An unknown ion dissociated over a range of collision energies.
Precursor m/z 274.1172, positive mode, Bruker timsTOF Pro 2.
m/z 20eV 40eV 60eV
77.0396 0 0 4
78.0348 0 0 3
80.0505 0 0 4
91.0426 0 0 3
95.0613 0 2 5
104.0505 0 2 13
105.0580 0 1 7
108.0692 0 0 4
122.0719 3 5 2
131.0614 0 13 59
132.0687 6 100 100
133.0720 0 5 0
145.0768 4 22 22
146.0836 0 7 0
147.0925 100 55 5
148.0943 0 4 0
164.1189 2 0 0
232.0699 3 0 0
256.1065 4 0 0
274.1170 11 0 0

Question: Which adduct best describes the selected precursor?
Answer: [M+H]+
Question: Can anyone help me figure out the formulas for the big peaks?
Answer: 132.0687 C8H8N2+
Question: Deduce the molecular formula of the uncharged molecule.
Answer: C12H14F3N3O
Question: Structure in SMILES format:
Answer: Cc1ccnc(C(NC(=O)CC(F)(F)F)C2CC2)n1
